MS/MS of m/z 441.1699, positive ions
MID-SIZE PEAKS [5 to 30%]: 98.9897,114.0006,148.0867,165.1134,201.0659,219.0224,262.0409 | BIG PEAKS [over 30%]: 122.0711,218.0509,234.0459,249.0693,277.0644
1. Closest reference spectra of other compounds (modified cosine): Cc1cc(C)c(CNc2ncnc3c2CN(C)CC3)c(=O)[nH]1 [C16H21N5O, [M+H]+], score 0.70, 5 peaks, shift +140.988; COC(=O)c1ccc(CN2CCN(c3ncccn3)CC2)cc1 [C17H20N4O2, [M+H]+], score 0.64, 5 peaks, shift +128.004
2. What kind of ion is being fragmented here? [M+H]+
3. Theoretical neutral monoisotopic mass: 440.1631
4. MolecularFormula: C21H24N6O3S
5. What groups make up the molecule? amide; methoxy; aniline nitrogen; benzene ring; piperazine; thiazole; pyrimidine
6. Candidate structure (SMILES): COc1ccc(OC)c(Nc2nc(CC(=O)N3CCN(c4ncccn4)CC3)cs2)c1
7. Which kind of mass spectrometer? Orbitrap ID-X
8. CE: 60% (normalized)
